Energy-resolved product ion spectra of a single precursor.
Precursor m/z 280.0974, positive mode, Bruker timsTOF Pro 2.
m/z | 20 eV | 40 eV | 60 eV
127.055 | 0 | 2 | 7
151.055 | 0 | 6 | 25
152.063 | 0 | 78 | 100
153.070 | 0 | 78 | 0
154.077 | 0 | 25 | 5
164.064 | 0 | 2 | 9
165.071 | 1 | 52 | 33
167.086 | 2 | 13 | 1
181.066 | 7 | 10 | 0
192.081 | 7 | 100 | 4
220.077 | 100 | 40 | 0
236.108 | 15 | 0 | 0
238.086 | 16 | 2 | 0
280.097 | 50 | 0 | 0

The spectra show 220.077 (C15H10NO+) as the strongest signal at low energy, with 152.063 (C12H8+) taking its place at high energy.
adduct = [M+H]+
formula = C17H13NO3
smiles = Cc1onc(-c2ccc(-c3ccccc3)cc2)c1C(=O)O
